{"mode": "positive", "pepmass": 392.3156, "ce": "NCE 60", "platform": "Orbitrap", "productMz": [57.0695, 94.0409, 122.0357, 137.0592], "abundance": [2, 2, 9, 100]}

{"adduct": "[M+H]+", "neutral_mass": "391.3086", "formula": "C24H41NO3", "diagnostic_ions": "57.0695 = butyl cation", "class": "Benzenoids > Phenols", "name": "Palvanil", "smiles": "CCCCCCCCCCCCCCCC(=O)NCc1ccc(O)c(OC)c1"}
